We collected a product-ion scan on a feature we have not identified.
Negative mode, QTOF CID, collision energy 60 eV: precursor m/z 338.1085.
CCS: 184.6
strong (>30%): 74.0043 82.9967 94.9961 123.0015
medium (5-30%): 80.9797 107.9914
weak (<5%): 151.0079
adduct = [M-H]-
neutral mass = 339.1154
precursor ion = C17H16N5OS-
fragments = 151.0079 C5H3N4S-; 82.9967 C4H3S-; 80.9797 C4HS-
formula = C17H17N5OS
rdbe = 12
name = N-(1,2,3,4-tetrahydronaphthalen-1-yl)-2-[5-(thiophen-2-yl)-2H-1,2,3,4-tetrazol-2-yl]acetamide
smiles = O=C(Cn1nnc(-c2cccs2)n1)NC1CCCc2ccccc21
